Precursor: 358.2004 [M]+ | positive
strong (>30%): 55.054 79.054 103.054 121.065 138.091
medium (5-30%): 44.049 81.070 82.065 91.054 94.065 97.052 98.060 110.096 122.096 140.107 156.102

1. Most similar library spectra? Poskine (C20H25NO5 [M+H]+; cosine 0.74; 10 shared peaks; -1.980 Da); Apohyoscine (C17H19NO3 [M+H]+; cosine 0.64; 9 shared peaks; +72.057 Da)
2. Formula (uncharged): C21H28NO4+
3. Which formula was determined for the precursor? C21H28NO4+
4. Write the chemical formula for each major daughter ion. 138.091 C8H12NO+; 121.065 C8H9O+; 103.054 C8H7+; 79.054 C6H7+; 55.054 C4H7+
5. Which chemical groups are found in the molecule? ester, alcohol, quaternary ammonium, benzene ring, piperidine, morpholine, pyrrolidine
6. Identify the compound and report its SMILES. C[N+]1(CC2CC2)C2CC(OC(=O)C(CO)c3ccccc3)CC1C1OC12
7. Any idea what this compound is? cimetropium
8. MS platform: Orbitrap ID-X
9. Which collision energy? NCE 60%
